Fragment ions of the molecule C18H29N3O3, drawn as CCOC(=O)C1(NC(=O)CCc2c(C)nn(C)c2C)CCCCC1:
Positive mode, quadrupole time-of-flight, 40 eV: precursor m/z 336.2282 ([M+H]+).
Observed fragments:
strong (>30%): 123.0926 [C7H11N2+]
medium (5-30%): 98.0971 [C6H12N+] 165.1032 [C9H13N2O+]
weak (<5%): 81.0704 [C6H9+] 111.0925 [C6H11N2+] 127.0762 [C7H11O2+]
Collision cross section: 179.2
